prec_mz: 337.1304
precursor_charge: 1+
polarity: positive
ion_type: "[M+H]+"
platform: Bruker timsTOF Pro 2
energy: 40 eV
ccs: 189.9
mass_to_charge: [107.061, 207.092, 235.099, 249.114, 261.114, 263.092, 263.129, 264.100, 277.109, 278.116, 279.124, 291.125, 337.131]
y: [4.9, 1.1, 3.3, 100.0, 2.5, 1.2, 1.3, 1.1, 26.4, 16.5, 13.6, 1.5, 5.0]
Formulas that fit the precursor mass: C12H22Cl2N6O (-0.3 ppm), C18H16N4O3 (+2.6 ppm), C17H21ClN2O3 (-2.8 ppm); 66 CHNOPSFCl formulas within 10 ppm
Which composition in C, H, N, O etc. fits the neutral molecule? C18H16N4O3
Double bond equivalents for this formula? 13
Annotation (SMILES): Cn1cc(-c2ccnc(C=Cc3cccc(OCC(=O)O)c3)n2)cn1
Identity: 2-(3-{2-[4-(1-methyl-1H-pyrazol-4-yl)pyrimidin-2-yl]ethenyl}phenoxy)acetic acid
